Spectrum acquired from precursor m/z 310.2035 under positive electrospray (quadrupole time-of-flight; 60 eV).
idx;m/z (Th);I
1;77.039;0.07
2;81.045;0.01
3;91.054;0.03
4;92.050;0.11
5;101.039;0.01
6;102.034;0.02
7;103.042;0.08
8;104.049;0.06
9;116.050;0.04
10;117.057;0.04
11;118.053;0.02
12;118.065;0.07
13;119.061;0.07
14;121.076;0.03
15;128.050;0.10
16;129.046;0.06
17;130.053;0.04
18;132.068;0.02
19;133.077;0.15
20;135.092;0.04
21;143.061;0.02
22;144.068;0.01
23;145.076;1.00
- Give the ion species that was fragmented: [M+H]+
- Neutral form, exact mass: 309.1953
- What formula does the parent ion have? C18H24N5+
- Main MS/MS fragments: 145.076 C9H9N2+; 133.077 C8H9N2+; 92.050 C6H6N+
- What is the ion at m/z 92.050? C6H6N+
- Lost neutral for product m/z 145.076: C9H15N3
- Notable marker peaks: 77.039 = phenyl
- Formula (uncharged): C18H23N5
- Equivalents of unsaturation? 10
- Which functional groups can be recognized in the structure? tertiary amine; benzene ring; imidazole
- SMILES: CN(Cc1nc2ccccc2n1C)CC1CCc2nccn2C1
- Record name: ({5H,6H,7H,8H-imidazo[1,2-a]pyridin-6-yl}methyl)(methyl)[(1-methyl-1H-1,3-benzodiazol-2-yl)methyl]amine
